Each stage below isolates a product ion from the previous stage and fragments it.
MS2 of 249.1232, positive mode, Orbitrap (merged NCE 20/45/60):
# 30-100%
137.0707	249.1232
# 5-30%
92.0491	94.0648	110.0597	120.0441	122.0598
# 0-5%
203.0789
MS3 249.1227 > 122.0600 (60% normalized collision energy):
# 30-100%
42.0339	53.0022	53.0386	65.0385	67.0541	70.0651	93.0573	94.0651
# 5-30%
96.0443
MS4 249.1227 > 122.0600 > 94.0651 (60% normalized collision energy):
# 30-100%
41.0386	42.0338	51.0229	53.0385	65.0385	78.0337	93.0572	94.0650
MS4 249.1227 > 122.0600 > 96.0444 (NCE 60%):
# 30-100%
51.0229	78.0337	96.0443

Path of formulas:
C13H17N2O3+ -(C6H9NO2)-> C7H8NO+ -(CO)-> C6H8N+
C13H17N2O3+ -(C6H9NO2)-> C7H8NO+ -(C2H2)-> C5H6NO+
Determine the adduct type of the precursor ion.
[M+H]+
Q: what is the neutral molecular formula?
C13H16N2O3
Enter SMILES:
O=C(O)C1CCC(NC(=O)c2ccc(C)nc2)C1
